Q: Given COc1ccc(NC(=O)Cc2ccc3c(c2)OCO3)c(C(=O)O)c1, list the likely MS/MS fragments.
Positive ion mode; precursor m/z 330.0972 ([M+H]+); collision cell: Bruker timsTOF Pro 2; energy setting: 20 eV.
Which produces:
+ up to 5%: 122.060 [C7H8NO+] | ++ 5 to 30%: 312.087 [C17H14NO5+] | +++ over 30%: 135.044 [C8H7O2+] 150.055 [C8H8NO2+] 168.066 [C8H10NO3+]
Ion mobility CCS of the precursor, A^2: 258.2
